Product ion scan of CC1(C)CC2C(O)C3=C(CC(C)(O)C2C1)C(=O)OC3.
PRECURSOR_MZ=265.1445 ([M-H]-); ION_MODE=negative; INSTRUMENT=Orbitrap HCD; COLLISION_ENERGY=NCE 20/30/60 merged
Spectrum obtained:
strong (>30%): 221.1539 [C14H21O2-] 265.1435 [C15H21O4-]
medium (5-30%): 203.1434 [C14H19O-] 165.0919 [C10H13O2-] 247.1325 [C15H19O3-]
weak (<5%): 113.0242 [C5H5O3-] 97.0293 [C5H5O2-]
